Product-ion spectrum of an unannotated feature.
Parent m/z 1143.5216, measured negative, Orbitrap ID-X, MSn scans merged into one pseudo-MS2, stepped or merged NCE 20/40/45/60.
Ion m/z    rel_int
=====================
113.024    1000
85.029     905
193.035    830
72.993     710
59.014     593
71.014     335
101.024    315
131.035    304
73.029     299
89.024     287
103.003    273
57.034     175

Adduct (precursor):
[M-H]-
Monoisotopic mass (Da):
1144.5302
Fragment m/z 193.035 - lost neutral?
C49H74O18
Is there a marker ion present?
113.024 = hexuronic-acid or hexose ring fragment, 59.014 = acetate or sugar cross-ring ion
What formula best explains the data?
C55H84O25
Which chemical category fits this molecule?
Terpene glycosides
Assigned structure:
C1(OC(C)=O)C(C)OC(OC(=O)C23CCC(C)(C)CC2C2=CCC4C5(C)CC(O)C(OC6OC(C(=O)O)C(O)C(O)C6O)C(C)(C(=O)O)C5CCC4(C)C2(C)CC3)C(OC2OC(C)C(O)C(O)C2O)C1OC1OCC(O)(CO)C1O
